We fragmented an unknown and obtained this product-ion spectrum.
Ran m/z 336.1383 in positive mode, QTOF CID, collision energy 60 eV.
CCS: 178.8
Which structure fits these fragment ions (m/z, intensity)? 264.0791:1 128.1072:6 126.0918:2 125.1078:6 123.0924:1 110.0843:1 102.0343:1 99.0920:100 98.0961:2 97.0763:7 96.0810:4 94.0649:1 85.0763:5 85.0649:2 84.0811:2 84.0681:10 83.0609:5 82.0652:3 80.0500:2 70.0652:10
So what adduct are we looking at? [M+H]+
Calc. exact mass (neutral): 335.1304
Loss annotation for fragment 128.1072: C9H8N2O2S
Neutral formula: C16H21N3O3S
DBE: 8
What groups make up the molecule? tertiary amine; nitrile; sulfonamide; benzene ring; piperazine
Propose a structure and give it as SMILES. N#Cc1ccccc1S(=O)(=O)N1CCN(CC2CCCO2)CC1
